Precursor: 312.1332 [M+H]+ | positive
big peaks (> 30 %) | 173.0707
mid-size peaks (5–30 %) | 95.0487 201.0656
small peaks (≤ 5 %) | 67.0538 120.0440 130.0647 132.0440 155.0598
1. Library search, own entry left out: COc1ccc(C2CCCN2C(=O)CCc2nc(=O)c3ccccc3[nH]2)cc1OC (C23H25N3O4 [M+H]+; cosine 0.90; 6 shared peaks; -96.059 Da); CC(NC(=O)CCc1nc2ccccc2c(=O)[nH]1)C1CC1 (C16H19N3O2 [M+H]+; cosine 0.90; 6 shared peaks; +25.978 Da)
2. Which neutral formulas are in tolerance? C9H21N5O5S (-1.3 ppm), C17H17N3O3 (-3.4 ppm), C7H18ClF4N7 (+3.5 ppm), C10H22N3O6P (+4.2 ppm), C9H19ClFN7O2 (-4.4 ppm); 19 CHNOPSFCl formulas within 5 ppm
3. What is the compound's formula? C17H17N3O3
4. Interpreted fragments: 201.0656 C11H9N2O2+; 173.0707 C10H9N2O+; 132.0440 C8H6NO+; 95.0487 C6H7O+; 67.0538 C5H7+
5. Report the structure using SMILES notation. O=C(CCc1nc(=O)c2ccccc2[nH]1)NCCc1ccco1
6. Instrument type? Orbitrap ID-X
7. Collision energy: NCE 60%
